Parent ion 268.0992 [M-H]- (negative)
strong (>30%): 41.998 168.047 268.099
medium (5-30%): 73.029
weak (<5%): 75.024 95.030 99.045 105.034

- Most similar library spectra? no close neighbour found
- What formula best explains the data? C13H16FNO4
- Assign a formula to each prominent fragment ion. 168.047 C8H7FNO2-, 75.024 C6H3-, 73.029 C3H5O2-, 41.998 CNO-
- If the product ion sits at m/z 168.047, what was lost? C5H8O2
- Which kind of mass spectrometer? Orbitrap ID-X, MSn scans merged into one pseudo-MS2
- Energy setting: merged NCE 20/30/40/60
